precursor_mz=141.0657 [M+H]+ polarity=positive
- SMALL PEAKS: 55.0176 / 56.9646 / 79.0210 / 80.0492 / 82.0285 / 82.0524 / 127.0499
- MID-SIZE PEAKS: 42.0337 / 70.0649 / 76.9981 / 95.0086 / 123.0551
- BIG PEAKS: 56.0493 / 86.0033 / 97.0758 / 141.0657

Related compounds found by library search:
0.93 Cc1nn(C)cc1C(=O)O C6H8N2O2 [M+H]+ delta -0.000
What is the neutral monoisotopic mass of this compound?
140.0586
Possible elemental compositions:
C6H8N2O2 (-1.1 ppm)
Molecular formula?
C6H8N2O2
Q: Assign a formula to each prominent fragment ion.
123.0551 C6H7N2O+; 97.0758 C5H9N2+; 82.0524 C4H6N2+
Structure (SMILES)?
Cc1cc(C(=O)O)n(C)n1
Instrument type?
Orbitrap ID-X
Collision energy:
30% (normalized)
